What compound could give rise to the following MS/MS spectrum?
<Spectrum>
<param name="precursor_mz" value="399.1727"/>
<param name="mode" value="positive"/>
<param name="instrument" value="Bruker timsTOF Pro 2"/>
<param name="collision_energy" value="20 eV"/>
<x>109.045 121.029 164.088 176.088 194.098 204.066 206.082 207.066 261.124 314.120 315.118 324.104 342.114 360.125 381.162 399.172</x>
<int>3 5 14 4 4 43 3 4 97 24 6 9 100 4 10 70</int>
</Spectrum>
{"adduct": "[M+H]+", "neutral_mass": "398.1642", "precursor_ion": "C22H24FN2O4+", "fragments": "342.114 C19H17FNO4+; 314.120 C18H17FNO3+; 164.088 C10H11FN+", "formula": "C22H23FN2O4", "groups": "amide; benzene ring; morpholine; aryl fluoride", "smiles": "O=C(NC1CC1)c1cccc(OCC(=O)N2CCOC(c3ccc(F)cc3)C2)c1"}
